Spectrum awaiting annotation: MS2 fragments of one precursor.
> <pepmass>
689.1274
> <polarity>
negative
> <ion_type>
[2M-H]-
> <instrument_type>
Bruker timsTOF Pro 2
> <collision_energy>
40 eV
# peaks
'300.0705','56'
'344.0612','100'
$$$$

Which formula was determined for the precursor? C34H29N2O10S2-. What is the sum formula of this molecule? C17H15NO5S. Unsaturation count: 11. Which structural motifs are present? carboxylic acid, amide, sulfone, benzene ring. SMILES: CN(C(=O)c1ccc(C(=O)O)cc1)C1CS(=O)(=O)c2ccccc21.
